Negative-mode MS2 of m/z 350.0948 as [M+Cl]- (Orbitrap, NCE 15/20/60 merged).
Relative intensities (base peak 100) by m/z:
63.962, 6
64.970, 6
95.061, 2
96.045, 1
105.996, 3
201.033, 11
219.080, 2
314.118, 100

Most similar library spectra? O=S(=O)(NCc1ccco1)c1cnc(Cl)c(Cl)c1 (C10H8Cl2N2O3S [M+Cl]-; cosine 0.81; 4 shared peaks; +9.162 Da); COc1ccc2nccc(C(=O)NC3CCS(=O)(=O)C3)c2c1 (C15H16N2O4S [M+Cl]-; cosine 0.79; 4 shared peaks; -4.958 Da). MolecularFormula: C13H21N3O4S. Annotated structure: c1(C)noc(C)c1S(=O)(=O)NC1CN(C2CCOCC2)C1.
